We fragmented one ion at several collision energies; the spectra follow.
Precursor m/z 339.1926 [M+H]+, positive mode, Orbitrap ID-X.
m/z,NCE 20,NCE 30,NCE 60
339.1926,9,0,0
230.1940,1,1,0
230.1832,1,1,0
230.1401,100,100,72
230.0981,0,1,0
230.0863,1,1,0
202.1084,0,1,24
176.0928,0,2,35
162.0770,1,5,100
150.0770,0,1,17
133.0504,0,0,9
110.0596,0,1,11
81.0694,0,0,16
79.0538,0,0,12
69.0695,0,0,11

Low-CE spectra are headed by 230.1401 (C12H16N5+); high-CE spectra are headed by 162.0770 (C7H8N5+).
{"fragments": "230.1401 C12H16N5+; 202.1084 C10H12N5+; 176.0928 C8H10N5+; 162.0770 C7H8N5+; 150.0770 C6H8N5+; 110.0596 C6H8NO+; 81.0694 C6H9+; 79.0538 C6H7+", "formula": "C18H22N6O", "smiles": "Cc1cccnc1OCC1CCN(c2ncnc3c2cnn3C)CC1"}
